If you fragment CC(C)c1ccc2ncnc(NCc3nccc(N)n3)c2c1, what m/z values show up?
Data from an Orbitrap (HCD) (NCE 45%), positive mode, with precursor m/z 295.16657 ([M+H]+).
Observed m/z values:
81.04475 [10] (C4H5N2+)
96.05564 [40] (C4H6N3+)
123.06659 [100] (C5H7N4+)
173.10755 [97] (C11H13N2+)
200.11840 [42] (C12H14N3+)
236.09339 [10] (C13H10N5+)
262.10900 [11] (C15H12N5+)
263.11671 [11] (C15H13N5+)
278.14050 [35] (C16H16N5+)
279.13583 [18] (C15H15N6+)
280.14354 [10] (C15H16N6+)
295.16707 [53] (C16H19N6+)
